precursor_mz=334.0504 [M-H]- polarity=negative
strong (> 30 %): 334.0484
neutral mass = 335.0576
candidate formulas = C14H13N3O5S (+0.3 ppm), C17H10ClN5O (+0.9 ppm), C9H20Cl2N3O4P (+2.5 ppm), C11H14FN3O6S (-3.2 ppm); 49 CHNOPSFCl formulas within 5 ppm
formula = C14H13N3O5S
instrument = Orbitrap ID-X
collision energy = NCE 20%
